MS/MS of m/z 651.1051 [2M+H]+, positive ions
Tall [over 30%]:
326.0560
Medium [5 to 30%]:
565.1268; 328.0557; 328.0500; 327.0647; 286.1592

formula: C13H12ClF4NO2
fragments: 326.0560 C13H13ClF4NO2+
instrument: Bruker timsTOF Pro 2
collision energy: 20 eV
ccs: 228.1
